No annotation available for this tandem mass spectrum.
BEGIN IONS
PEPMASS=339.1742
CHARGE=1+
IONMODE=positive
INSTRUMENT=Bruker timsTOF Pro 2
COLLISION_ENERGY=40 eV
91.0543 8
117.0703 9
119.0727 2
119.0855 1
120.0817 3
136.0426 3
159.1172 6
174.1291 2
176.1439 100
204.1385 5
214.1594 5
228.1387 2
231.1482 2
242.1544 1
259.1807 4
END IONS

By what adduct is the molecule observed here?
[M+H]+
Composition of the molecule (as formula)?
C17H26N2O3S
Give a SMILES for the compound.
O=S(C)(=O)CCC(N)C(=O)N1CC(c2ccccc2)C(C)(C)C1
